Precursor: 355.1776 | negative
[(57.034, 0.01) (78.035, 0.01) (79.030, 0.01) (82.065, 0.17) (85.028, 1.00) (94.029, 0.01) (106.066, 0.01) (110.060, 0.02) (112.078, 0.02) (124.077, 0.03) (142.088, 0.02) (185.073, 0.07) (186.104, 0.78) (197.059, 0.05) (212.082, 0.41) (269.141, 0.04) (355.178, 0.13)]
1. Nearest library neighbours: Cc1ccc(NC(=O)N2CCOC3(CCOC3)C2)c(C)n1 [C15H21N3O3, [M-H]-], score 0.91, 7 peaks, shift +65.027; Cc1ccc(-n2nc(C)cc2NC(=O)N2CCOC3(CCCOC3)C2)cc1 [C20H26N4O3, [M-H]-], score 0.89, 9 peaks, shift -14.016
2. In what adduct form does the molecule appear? [M-H]-
3. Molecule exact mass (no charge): 356.1848
4. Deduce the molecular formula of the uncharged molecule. C19H24N4O3
5. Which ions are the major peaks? 212.082 C12H10N3O-; 186.104 C11H12N3-; 85.028 C4H5O2-
6. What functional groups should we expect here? urea; benzene ring; morpholine; pyrazole
7. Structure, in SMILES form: Cc1ccc(-n2nc(C)cc2NC(=O)N2CCOC3(CCOC3)C2)cc1
8. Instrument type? Bruker timsTOF Pro 2
9. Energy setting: 40 eV
10. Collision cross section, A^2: 203.1
